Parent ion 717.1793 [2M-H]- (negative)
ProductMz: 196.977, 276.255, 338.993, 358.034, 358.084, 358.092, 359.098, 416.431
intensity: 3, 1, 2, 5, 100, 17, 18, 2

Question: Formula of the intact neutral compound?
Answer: C17H17N3O4S
Question: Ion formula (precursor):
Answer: C34H33N6O8S2-
Question: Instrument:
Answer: Bruker timsTOF Pro 2
Question: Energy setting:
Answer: 20 eV
Question: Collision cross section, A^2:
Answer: 246.6
